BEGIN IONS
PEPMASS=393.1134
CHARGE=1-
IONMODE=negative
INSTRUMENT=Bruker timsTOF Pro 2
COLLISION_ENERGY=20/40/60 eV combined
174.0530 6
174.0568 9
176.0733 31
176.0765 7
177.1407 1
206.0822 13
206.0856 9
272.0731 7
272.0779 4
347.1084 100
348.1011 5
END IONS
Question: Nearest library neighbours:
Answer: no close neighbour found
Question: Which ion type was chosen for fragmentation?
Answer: [M+HCOO]-
Question: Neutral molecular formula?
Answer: C17H20N2O4S
Question: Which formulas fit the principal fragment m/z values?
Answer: 347.1084 C17H19N2O4S-; 272.0779 C15H14NO2S-; 206.0822 C11H12NO3-; 176.0733 C10H10NO2-; 174.0568 C10H8NO2-
Question: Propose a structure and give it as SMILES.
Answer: COCC(C)(NC(=O)c1cccc(OCc2cccs2)c1)C(N)=O
Question: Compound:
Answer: 3-methoxy-2-methyl-2-({3-[(thiophen-2-yl)methoxy]phenyl}formamido)propanamide
